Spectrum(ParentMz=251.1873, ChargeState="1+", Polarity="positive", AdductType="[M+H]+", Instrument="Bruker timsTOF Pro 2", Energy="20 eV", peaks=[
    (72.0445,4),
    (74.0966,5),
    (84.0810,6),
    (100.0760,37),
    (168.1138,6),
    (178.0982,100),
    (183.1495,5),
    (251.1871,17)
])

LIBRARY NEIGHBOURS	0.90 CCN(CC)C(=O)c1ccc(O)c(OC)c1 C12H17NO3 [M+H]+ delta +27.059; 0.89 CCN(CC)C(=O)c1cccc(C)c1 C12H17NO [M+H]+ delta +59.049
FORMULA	C13H22N4O
FRAGMENTS	178.0982 C9H12N3O+, 100.0760 C5H10NO+, 84.0810 C5H10N+
SMILES	CCN(CC)C(=O)N1CCCCC1c1ncc[nH]1
